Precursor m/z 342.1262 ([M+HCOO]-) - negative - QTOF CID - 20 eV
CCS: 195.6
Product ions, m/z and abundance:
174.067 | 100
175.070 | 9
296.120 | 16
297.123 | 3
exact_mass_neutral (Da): 297.1277
Product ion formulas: 296.120 C17H15FN3O-; 174.067 C9H8N3O-
What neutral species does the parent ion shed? CH2O2 (formic acid from the adduct) to 296.120
Suggest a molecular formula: C17H16FN3O
What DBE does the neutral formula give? 11
Output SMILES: c1(C#N)ccc(CNC(=O)NCCc2cccc(F)c2)cc1
Known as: 1-[(4-cyanophenyl)methyl]-3-[2-(3-fluorophenyl)ethyl]urea
